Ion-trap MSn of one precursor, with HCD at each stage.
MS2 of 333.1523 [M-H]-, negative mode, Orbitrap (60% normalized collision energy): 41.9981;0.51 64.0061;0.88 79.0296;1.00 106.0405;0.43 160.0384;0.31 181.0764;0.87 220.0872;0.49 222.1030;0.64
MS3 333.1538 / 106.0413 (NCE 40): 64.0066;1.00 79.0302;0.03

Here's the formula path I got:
C17H19F2N4O-, minus C12H15F2NO gives C5H4N3-
1. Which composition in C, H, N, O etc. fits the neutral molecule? C17H20F2N4O
2. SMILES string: Cn1ncc(NC(=O)N2CC(C)(C)C2c2ccccc2)c1C(F)F
